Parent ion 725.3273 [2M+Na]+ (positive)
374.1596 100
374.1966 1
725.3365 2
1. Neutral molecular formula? C19H21N5O2
2. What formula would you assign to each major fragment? 374.1596 C19H21N5NaO2+
3. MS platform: Bruker timsTOF Pro 2
4. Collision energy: stepped 20/40/60 eV
5. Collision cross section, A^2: 260.8
